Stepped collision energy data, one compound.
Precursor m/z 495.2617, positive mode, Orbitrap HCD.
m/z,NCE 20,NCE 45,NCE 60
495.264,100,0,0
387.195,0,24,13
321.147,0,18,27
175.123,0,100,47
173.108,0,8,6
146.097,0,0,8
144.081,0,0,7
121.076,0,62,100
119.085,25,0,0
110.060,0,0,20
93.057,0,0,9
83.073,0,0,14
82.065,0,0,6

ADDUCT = [M+H]+
FRAGMENTS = 387.195 C22H23N6O+; 321.147 C17H17N6O+; 175.123 C11H15N2+; 121.076 C7H9N2+; 83.073 C5H9N+
FORMULA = C28H30N8O
CLASS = Indoles
SMILES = c1cncc(CN2CCC(n3ncc4c(N5CCOCC5)nc(-c5ccc6[nH]ccc6c5)nc43)CC2)c1
